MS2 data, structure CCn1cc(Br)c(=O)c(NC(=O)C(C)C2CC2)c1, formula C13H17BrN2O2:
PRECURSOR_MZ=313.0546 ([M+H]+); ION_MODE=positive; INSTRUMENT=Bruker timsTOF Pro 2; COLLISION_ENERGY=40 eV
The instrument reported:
strong (>30%): 216.998
medium (5-30%): 69.070 110.048 137.072 138.079 188.967 214.946
weak (<5%): 198.951 226.981 242.976
